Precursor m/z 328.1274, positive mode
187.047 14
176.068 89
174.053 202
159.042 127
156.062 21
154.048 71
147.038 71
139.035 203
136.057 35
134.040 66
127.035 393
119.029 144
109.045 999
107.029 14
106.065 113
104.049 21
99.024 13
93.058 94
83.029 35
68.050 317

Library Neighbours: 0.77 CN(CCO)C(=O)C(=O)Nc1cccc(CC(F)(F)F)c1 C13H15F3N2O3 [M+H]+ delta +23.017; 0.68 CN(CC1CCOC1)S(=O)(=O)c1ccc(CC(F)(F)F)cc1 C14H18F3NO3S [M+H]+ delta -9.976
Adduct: [M+H]+
Candidate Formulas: C8H16F3N9S (-0.1 ppm), C11H22ClN3O6 (+1.3 ppm), C15H16F3N3O2 (+2.0 ppm), C13H21N5OS2 (+4.2 ppm), C11H23FN3O3PS (+5.9 ppm); 51 CHNOPSFCl formulas within 10 ppm
Formula: C15H16F3N3O2
Fragments: 174.053 C8H7F3N+; 139.035 C8H5F2+; 68.050 C4H6N+
Smiles: CC(CC#N)N(C)C(=O)C(=O)Nc1cccc(CC(F)(F)F)c1
Instrument: Bruker timsTOF Pro 2
Collision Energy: 60 eV
Ccs: 172.6
